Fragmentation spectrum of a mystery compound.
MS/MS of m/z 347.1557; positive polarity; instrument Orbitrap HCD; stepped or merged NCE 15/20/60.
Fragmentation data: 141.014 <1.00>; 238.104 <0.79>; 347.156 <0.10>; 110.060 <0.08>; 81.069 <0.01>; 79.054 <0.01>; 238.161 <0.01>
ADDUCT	[M+H]+
PRECURSOR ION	C19H21F2N2O2+
FORMULA	C19H20F2N2O2
RDBE	10
GROUPS	amide; benzene ring; pyridine; piperidine; aryl fluoride
SMILES	Cc1cccnc1OCC1CCN(C(=O)c2c(F)cccc2F)CC1
